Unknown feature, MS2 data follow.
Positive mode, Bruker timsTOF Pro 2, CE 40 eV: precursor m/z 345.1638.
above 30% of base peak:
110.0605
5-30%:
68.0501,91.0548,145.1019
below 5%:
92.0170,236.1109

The [M+H]+ assignment implies a neutral mass of 345.1638 - 1.0073 = 344.1565 Da.
Formula: C19H24N2O2S, +2.0 ppm, RDBE 9 (one of 64 candidates at 10 ppm).
Fragment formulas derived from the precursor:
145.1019 C11H13+, loss of C8H12N2O2S
110.0605 C6H8NO+, loss of C13H17NOS
91.0548 C7H7+, loss of C12H18N2O2S
68.0501 C4H6N+, loss of C15H19NO2S
Fragment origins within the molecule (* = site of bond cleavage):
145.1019 *CC1(c2ccccc2)CCC1
110.0605 *Cc1c(C)noc1C
Formula C19H24N2O2S - structure Cc1noc(C)c1CSCC(=O)NCC1(c2ccccc2)CCC1.
